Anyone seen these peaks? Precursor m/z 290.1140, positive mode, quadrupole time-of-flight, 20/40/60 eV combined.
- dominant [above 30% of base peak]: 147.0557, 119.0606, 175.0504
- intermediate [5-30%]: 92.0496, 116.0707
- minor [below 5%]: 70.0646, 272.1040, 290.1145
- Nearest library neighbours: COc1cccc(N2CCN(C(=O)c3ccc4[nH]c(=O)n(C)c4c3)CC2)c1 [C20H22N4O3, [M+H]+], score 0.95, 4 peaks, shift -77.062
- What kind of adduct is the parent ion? [M+H]+
- Molecular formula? C14H15N3O4
- Structure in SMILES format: O=C(O)CN(C(=O)Cn1c(=O)[nH]c2ccccc21)C1CC1
- Record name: 2-[N-cyclopropyl-2-(2-oxo-2,3-dihydro-1H-1,3-benzodiazol-1-yl)acetamido]acetic acid
